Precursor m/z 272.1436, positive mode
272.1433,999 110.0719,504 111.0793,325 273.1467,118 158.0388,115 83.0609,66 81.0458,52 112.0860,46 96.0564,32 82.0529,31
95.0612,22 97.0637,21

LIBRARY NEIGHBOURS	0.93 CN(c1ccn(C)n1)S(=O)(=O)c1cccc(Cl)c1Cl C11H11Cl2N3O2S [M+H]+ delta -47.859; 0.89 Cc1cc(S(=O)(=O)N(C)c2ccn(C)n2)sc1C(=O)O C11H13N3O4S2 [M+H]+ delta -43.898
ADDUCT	[M+H]+
CANDIDATE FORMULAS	C20H17N (+0.8 ppm), C12H21N3O2S (+3.2 ppm), C17H18FNO (-3.4 ppm), C9H20ClF2N5 (-4.4 ppm), C14H19F2NO2 (-7.6 ppm); 16 CHNOPSFCl formulas within 10 ppm
FORMULA	C12H21N3O2S
FRAGMENTS	158.0388 C5H8N3OS+; 110.0719 C5H8N3+; 83.0609 C4H7N2+
GROUPS	sulfonamide, pyrazole
SMILES	CN(c1ccn(C)n1)S(=O)(=O)CCC1CCCC1
INSTRUMENT	Bruker timsTOF Pro 2
COLLISION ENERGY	stepped 20/40/60 eV
CCS	164.2
